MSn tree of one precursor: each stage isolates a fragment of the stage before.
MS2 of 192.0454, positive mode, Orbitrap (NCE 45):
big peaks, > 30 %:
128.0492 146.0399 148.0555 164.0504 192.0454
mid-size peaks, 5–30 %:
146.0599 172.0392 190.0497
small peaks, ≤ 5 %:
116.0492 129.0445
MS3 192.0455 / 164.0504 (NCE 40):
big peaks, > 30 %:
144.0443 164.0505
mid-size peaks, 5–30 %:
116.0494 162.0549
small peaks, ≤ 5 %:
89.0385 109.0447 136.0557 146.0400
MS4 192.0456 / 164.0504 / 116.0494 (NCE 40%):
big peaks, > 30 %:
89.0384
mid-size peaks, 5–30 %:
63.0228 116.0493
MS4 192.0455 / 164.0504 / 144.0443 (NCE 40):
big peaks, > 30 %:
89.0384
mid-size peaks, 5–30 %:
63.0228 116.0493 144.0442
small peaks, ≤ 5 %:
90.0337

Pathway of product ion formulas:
C10H7FNO2+, minus CO gives C9H7FNO+, minus CHFO gives C8H6N+
C10H7FNO2+, minus CO gives C9H7FNO+, minus FH gives C9H6NO+
Question: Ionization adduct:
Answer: [M+H]+
Question: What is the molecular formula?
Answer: C10H6FNO2
Question: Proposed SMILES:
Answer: O=C(O)c1cnc2c(F)cccc2c1
